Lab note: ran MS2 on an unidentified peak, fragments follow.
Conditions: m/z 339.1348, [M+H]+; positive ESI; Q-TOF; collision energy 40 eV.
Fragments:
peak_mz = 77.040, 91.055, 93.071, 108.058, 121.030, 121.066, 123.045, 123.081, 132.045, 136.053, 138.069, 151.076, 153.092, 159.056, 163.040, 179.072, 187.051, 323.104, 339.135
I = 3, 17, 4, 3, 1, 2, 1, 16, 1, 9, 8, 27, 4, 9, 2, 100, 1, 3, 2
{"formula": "C19H18N2O4", "smiles": "COc1cc(C(=O)Nc2ccc(-c3cnco3)cc2)cc(OC)c1C"}
